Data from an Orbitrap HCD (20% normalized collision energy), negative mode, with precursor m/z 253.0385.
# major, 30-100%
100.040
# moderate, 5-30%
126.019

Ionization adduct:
[M-H]-
Monoisotopic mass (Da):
254.0458
Anyone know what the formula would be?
C11H11ClN2O3
The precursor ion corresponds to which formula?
C11H10ClN2O3-
Main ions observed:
126.019 C5H4NO3-, 100.040 C4H6NO2-
What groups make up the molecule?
carboxylic acid, urea, benzene ring, aryl chloride
Assigned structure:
O=C(Nc1ccc(Cl)cc1)NC1(C(=O)O)CC1
